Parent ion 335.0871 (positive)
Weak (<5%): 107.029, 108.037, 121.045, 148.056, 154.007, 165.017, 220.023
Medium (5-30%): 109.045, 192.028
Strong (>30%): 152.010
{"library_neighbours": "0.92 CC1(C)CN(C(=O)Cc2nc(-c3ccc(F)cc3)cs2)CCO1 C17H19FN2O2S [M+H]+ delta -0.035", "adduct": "[M+H]+", "neutral_mass": "334.0787", "formula": "C16H15FN2O3S", "precursor_ion": "C16H16FN2O3S+", "fragments": "220.023 C11H7FNOS+; 192.028 C10H7FNS+; 109.045 C7H6F+", "smiles": "COC(=O)C1(NC(=O)Cc2nc(-c3ccc(F)cc3)cs2)CC1", "instrument": "Bruker timsTOF Pro 2", "collision_energy": "60 eV", "ccs": "175.8"}
